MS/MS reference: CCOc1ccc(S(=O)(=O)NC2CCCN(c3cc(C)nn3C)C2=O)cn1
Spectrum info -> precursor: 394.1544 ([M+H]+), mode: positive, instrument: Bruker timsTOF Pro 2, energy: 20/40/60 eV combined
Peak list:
[77.0388,10%];[112.0878,7%] (C5H10N3+);[122.0642,12%];[124.0875,44%] (C6H10N3+);[137.0951,7%];[141.9964,7%] (C5H4NO2S+);[164.1187,23%] (C9H14N3+);[186.0229,7%] (C7H8NO3S+);[209.1402,8%] (C10H17N4O+);[271.0864,7%] (C10H15N4O3S+);[349.1324,8%] (C16H21N4O3S+);[394.1555,100%] (C17H24N5O4S+)
CCS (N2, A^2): 197.4
